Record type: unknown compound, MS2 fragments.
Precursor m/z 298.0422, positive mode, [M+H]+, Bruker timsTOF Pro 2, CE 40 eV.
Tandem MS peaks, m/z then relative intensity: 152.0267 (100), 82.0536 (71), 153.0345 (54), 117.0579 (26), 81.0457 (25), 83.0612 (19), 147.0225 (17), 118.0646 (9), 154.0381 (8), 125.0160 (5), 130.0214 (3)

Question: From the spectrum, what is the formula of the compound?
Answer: C12H12ClN3O2S
Question: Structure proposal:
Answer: Cn1cc(S(=O)(=O)N2CCc3c(Cl)cccc32)cn1
Question: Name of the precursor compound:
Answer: 4-chloro-1-[(1-methyl-1H-pyrazol-4-yl)sulfonyl]-2,3-dihydro-1H-indole
